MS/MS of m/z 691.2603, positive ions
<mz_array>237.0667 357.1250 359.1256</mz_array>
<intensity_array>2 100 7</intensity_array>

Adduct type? [2M+Na]+
Which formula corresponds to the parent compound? C17H22N2O3S
Tentative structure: O=C(NC1CCCc2occc21)C1CSCN1C(=O)C1CCC1
Instrument: Bruker timsTOF Pro 2
Collision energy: 20/40/60 eV combined
CCS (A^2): 261.4
